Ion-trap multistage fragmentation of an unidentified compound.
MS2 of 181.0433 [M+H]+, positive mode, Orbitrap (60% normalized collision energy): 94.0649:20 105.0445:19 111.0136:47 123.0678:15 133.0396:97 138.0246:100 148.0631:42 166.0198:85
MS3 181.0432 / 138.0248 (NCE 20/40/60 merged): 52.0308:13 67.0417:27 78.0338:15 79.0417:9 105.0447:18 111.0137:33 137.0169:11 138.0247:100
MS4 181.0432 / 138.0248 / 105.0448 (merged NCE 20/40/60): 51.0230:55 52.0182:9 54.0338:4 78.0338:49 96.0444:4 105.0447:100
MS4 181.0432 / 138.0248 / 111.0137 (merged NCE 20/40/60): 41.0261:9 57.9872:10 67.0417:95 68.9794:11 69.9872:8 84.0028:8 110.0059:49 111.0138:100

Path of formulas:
C8H9N2OS+, minus C2H3O gives C6H6N2S+, minus HS gives C6H5N2+
C8H9N2OS+, minus C2H3O gives C6H6N2S+, minus CHN gives C5H5NS+
Formula: C8H8N2OS
Smiles: COc1ccc2[nH]c(=S)[nH]c2c1
